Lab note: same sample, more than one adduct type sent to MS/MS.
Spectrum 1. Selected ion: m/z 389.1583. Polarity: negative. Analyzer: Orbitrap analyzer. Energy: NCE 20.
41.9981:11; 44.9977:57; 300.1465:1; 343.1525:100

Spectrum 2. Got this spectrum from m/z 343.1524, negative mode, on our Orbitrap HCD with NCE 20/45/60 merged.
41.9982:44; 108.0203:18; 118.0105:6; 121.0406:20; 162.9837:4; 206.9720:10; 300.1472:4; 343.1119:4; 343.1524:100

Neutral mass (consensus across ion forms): 344.1601 from 389.1583 as [M+HCOO]-, 344.1597 from 343.1524 as [M-H]-
- Top-ranked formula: C16H20N6O3
- Assign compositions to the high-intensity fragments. from the [M-H]- precursor, 300.1472 C15H18N5O2-, 121.0406 C6H5N2O-, 108.0203 C4H2N3O-, 41.9982 CNO-
- What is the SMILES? NC(=O)c1ccc(C(=O)Nc2cnn(CCN3CCOCC3)c2)nc1
